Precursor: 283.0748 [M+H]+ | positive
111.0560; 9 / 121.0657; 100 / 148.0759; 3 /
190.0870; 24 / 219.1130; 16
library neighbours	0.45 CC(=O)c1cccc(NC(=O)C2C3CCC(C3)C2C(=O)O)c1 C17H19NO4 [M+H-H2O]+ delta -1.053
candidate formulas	C12H14N2O4S (+0.3 ppm), C11H19ClO4S (-6.1 ppm), C13H15O5P (+6.4 ppm), C9H13ClF2N4O2 (-7.0 ppm), C12H11FN2O5 (+8.2 ppm); 46 CHNOPSFCl formulas within 10 ppm
formula	C12H14N2O4S
smiles	COc1cccc(CS(=O)(=O)Nc2cc(C)on2)c1
instrument	Bruker timsTOF Pro 2
collision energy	20 eV
ccs	155.2
